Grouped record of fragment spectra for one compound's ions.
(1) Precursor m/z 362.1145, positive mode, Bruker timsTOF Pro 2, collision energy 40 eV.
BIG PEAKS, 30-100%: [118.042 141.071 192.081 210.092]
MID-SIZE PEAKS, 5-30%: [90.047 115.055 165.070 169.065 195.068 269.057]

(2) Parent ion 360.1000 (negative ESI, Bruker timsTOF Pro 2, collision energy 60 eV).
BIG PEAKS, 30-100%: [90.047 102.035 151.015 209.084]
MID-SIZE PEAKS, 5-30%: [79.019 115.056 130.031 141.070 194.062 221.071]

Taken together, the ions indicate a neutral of 361.1072 from 362.1145 as [M+H]+; 361.1073 from 360.1000 as [M-H]-.
Question: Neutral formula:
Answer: C20H15N3O4
Question: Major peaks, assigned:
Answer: from the [M-H]- precursor, 194.062 C13H8NO-, 151.015 C6H3N2O3-, 130.031 C8H4NO-, 102.035 C7H4N-, 90.047 C7H6-
Question: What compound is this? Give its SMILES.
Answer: O=C(Nc1ccccc1)c1cccc(Cn2nc(-c3ccco3)oc2=O)c1
